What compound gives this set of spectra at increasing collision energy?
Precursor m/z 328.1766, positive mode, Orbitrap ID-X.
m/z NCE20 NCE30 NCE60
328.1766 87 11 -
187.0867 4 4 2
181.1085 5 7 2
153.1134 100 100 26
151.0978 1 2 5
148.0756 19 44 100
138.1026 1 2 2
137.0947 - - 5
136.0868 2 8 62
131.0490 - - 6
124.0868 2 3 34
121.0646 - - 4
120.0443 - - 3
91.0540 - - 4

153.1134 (C7H13N4+) rules the low-energy spectrum, and 148.0756 (C9H10NO+) rules the high-energy one.
ADDUCT	[M+H]+
FRAGMENTS	153.1134 C7H13N4+; 148.0756 C9H10NO+; 136.0868 C7H10N3+; 124.0868 C6H10N3+
FORMULA	C17H21N5O2
SMILES	O=C(NCc1nnc2n1CCCC2)C1NCCOc2ccccc21
